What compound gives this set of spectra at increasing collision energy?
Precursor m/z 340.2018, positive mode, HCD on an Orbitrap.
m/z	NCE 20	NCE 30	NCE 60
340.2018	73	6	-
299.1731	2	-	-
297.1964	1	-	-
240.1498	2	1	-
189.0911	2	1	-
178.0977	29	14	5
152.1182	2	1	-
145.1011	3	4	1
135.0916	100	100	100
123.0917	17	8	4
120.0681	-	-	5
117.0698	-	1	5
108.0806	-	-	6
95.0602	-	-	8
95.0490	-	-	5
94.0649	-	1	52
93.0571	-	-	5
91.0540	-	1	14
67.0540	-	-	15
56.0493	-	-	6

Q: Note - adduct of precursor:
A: [M+H]+
Q: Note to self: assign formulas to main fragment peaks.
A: 178.0977 C9H12N3O+, 135.0916 C8H11N2+, 123.0917 C7H11N2+, 94.0649 C6H8N+, 91.0540 C7H7+, 67.0540 C5H7+
Q: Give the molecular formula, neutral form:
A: C20H25N3O2
Q: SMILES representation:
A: Cn1nc(C2CC2)cc1CNC(=O)C1CCCOC1c1ccccc1
